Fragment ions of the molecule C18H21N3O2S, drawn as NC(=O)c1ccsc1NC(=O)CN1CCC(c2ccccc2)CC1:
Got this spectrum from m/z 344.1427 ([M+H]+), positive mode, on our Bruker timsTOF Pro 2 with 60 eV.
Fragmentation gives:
mz,intensity
70.0666,13
77.0395,8
91.0552,89
103.0551,100
115.0552,10
116.0627,24
128.0623,4
129.0704,19
131.0863,96
138.0014,2
159.1045,3
174.1286,40
Ion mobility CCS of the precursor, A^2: 190.1
